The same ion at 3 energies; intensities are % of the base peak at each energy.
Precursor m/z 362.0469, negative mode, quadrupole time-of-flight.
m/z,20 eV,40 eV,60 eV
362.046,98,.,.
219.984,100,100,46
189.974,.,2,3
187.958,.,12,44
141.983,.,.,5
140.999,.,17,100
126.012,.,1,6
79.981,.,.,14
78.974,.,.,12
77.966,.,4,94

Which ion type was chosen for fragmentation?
[M-H]-
State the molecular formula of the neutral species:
C14H18ClNO6S
Structure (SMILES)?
COc1cc(Cl)ccc1S(=O)(=O)NCC1(C(=O)O)CCOCC1
